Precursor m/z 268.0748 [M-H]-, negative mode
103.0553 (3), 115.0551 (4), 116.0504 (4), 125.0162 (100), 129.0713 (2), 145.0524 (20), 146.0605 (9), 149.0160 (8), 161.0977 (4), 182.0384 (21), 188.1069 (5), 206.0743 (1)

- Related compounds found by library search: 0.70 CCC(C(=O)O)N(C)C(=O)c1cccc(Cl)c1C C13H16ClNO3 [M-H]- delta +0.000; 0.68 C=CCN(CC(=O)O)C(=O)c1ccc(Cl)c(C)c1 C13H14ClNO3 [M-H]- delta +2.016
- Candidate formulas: C13H16ClNO3 (+0.8 ppm), C8H17Cl2N5O (+3.9 ppm), C11H15ClF3NO (+9.8 ppm); 24 CHNOPSFCl formulas within 10 ppm
- Suggest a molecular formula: C13H16ClNO3
- Which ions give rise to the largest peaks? 188.1069 C12H14NO-, 182.0384 C9H9ClNO-, 161.0977 C11H13O-, 146.0605 C9H8NO-, 145.0524 C9H7NO-, 125.0162 C7H6Cl-
- Structure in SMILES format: CCCN(CC(=O)O)C(=O)c1ccc(Cl)c(C)c1
- What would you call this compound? 2-[1-(4-chloro-3-methylphenyl)-N-propylformamido]acetic acid
- Which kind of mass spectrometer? Bruker timsTOF Pro 2
- Collision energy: 40 eV
- CCS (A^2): 233.8
